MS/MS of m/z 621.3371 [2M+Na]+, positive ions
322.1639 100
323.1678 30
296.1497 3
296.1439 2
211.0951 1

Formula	C16H21N5O
Precursor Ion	C32H42N10NaO2+
Smiles	Cn1nccc1C1CCCN(C(=O)c2n[nH]c3c2CCC3)C1
Name	1-{1H,4H,5H,6H-cyclopenta[c]pyrazole-3-carbonyl}-3-(1-methyl-1H-pyrazol-5-yl)piperidine
Instrument	Bruker timsTOF Pro 2
Collision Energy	20/40/60 eV combined
Ccs	244.2
